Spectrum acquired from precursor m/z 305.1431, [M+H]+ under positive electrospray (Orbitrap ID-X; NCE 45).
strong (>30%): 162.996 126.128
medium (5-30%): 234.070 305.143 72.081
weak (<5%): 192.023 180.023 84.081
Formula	C15H20N4OS
Smiles	C1CCN(CCCCNC(=O)c2ccc3nsnc3c2)C1
